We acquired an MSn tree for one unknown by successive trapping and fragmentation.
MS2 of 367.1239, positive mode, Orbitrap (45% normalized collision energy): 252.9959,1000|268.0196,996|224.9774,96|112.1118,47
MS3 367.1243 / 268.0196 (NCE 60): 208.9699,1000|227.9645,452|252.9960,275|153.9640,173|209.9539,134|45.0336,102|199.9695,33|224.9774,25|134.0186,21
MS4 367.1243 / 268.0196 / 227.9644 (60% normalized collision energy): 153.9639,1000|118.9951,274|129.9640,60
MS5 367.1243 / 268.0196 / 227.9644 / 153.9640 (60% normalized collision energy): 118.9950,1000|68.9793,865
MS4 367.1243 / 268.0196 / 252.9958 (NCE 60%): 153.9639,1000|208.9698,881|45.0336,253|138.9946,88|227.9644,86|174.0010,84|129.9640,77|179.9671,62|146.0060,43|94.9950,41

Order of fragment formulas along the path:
C18H24ClN2O2S+, minus C6H13N gives C12H11ClNO2S+, minus CH3 gives C11H8ClNO2S+
Adduct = [M+H]+
Formula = C18H23ClN2O2S
Smiles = c1(Cl)ccc2c(OC)c(C(=O)NCCN3CCCCC3C)sc2c1
